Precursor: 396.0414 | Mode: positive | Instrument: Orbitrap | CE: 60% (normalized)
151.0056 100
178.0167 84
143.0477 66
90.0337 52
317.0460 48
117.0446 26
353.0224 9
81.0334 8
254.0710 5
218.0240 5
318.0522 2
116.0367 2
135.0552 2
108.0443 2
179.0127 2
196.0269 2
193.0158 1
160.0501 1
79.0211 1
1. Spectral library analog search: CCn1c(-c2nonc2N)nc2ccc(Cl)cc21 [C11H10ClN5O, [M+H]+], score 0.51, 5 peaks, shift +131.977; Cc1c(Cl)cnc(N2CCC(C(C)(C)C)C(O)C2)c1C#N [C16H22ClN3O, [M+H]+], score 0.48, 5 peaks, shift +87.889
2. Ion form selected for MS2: [M+H]+
3. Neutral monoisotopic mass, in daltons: 395.0341
4. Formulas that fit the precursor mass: C19H11Cl2N5O (+0.1 ppm), C23H10NO4P (-1.6 ppm), C20H6ClN7O (+4.8 ppm); 104 CHNOPSFCl formulas within 5 ppm
5. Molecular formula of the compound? C19H11Cl2N5O
6. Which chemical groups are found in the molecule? methoxy; benzene ring; pyridine; aryl chloride
7. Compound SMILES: COc1ccc2nc(Cl)c(-c3nnc4c(Cl)nc5ccccc5n34)cc2c1
8. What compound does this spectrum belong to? STING Agonist 1a
